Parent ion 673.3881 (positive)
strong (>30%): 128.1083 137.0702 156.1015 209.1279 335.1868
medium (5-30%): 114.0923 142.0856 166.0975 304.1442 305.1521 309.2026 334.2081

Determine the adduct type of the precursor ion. [2M+H]+. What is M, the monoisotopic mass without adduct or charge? 336.1910. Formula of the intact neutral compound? C15H24N6O3. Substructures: amide; lactam; tertiary amine; piperazine; morpholine. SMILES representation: CC1(C)CN(C(=O)Cn2cc(CN3CCNC(=O)C3)nn2)CCO1. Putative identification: 4-({1-[2-(2,2-dimethylmorpholin-4-yl)-2-oxoethyl]-1H-1,2,3-triazol-4-yl}methyl)piperazin-2-one. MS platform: Bruker timsTOF Pro 2. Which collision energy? 60 eV. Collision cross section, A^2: 252.0.
